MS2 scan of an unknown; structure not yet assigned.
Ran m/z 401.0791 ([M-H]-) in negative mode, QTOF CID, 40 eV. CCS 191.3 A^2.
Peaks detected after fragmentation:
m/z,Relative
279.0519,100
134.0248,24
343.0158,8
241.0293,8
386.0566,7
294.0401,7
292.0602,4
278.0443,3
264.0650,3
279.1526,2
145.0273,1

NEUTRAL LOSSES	CH3 (a methyl radical) to 386.0566
FORMULA	C17H17F3N2O4S
SMILES	COc1ccc(NC(=O)c2ccc(C(F)(F)F)cc2)cc1S(=O)(=O)N(C)C
